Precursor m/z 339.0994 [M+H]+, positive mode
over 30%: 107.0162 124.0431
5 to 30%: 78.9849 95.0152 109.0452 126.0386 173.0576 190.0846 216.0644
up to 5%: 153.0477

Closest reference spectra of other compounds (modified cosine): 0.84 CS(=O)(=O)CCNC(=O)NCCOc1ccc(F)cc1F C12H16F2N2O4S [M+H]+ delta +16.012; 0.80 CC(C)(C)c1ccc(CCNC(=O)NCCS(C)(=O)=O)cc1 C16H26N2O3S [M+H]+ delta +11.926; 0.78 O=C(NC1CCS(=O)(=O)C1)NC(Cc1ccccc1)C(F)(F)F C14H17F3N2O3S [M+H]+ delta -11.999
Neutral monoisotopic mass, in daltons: 338.0912
Provide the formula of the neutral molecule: C13H17F3N2O3S
Structure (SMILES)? CS(=O)(=O)CCNC(=O)NC(Cc1ccccc1)C(F)(F)F
MS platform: Bruker timsTOF Pro 2
CE: 40 eV
Collision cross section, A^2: 164.6
